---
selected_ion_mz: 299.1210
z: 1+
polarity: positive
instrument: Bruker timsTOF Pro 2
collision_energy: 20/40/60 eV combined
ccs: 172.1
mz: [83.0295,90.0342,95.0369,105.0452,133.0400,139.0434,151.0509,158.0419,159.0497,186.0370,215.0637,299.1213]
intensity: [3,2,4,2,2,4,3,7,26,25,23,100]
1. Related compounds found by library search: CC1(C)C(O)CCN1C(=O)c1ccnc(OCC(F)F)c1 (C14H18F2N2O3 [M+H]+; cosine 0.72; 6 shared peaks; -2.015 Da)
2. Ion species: [M+H]+
3. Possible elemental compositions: C14H16F2N2O3 (+2.8 ppm), C11H21Cl2FN4 (+3.3 ppm), C22H15F (-6.9 ppm); 37 CHNOPSFCl formulas within 10 ppm
4. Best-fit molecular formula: C14H16F2N2O3
5. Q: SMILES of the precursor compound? O=C(c1ccnc(OCC(F)F)c1)N1CC(O)(C2CC2)C1
